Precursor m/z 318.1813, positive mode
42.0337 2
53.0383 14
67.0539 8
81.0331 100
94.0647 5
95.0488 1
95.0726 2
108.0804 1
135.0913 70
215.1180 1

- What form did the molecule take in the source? [M+H]+
- Exact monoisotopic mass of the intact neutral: 317.1739
- Candidate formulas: C17H23N3O3 (+0.3 ppm), C9H25ClFN7O2 (-0.6 ppm), C14H27ClF3NO (+2.2 ppm), C12H26F3N3OS (-2.7 ppm), C12H23F4N3O2 (+4.4 ppm); 13 CHNOPSFCl formulas within 5 ppm
- Give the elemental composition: C17H23N3O3
- Which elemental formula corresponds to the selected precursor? C17H24N3O3+
- Top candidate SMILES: CCOCC(=O)N(Cc1ccco1)Cc1nn(C)c2c1CCC2
- Instrument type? Orbitrap ID-X
- CE: NCE 60%
